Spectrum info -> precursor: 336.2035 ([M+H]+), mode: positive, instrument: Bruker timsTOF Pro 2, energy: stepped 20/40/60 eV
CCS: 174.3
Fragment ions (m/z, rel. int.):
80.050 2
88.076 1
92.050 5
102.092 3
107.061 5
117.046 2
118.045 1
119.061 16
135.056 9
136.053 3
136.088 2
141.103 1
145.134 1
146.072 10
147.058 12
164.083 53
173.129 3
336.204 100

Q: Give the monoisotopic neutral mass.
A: 335.1957
Q: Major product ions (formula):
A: 164.083 C8H10N3O+; 147.058 C8H7N2O+; 146.072 C8H8N3+; 135.056 C7H7N2O+; 119.061 C7H7N2+
Q: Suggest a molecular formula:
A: C16H25N5O3
Q: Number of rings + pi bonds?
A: 7
Q: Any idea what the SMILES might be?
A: COCCN1CCCN(C(=O)c2cn[nH]c2C2CCNC2)CC1=O
Q: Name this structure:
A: 1-(2-methoxyethyl)-4-[5-(pyrrolidin-3-yl)-1H-pyrazole-4-carbonyl]-1,4-diazepan-2-one
